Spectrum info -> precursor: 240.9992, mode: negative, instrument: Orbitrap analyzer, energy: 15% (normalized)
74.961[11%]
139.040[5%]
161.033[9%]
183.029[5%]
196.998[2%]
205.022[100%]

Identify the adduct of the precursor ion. [M+Cl]-. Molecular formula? C7H5F3N2O2. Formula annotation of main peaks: 205.022 C7H4F3N2O2-; 161.033 C6H4F3N2-. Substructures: carboxylic acid, pyridine, trifluoromethyl. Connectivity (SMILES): Nc1ccc(C(F)(F)F)nc1C(=O)O.
